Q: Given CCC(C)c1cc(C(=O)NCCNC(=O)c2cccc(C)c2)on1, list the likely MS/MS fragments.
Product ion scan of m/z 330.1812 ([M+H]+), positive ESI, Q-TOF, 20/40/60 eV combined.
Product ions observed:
(65.0391, 2%),(91.0545, 63%),(119.0494, 100%),(138.0663, 3%),(162.0918, 3%)
(194.1291, 13%),(195.1130, 4%),(330.1818, 7%)
CCS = 190.4
